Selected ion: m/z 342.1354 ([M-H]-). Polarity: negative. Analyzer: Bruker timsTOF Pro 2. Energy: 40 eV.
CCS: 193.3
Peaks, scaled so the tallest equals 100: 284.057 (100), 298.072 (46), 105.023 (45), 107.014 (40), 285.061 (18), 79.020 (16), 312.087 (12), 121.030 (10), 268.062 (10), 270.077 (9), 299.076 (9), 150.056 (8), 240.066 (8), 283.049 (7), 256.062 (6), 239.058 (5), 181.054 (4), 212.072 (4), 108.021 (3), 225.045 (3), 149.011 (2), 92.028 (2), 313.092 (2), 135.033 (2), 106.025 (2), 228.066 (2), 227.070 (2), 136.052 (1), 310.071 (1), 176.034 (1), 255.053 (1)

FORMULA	C19H21NO5
SMILES	CCOc1ccc(C(=O)Nc2ccc(C(=O)OC)cc2)cc1OCC
NAME	methyl 4-(3,4-diethoxybenzamido)benzoate
